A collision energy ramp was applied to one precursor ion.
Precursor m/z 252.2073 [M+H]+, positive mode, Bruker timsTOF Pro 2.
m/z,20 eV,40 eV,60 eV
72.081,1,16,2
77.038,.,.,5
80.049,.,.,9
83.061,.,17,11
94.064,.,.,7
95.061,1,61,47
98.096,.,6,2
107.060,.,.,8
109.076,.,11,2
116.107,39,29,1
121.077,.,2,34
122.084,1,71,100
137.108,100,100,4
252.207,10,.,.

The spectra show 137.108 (C8H13N2+) as the strongest signal at low energy, with 122.084 (C7H10N2+) taking its place at high energy.
fragments	137.108 C8H13N2+, 122.084 C7H10N2+, 121.077 C7H9N2+, 116.107 C6H14NO+, 109.076 C6H9N2+, 83.061 C4H7N2+, 72.081 C4H10N+
formula	C14H25N3O
smiles	C1(C)CN(Cc2c[nH]nc2C(C)(C)C)CCCO1
name	4-[(3-tert-butyl-1H-pyrazol-4-yl)methyl]-2-methyl-1,4-oxazepane
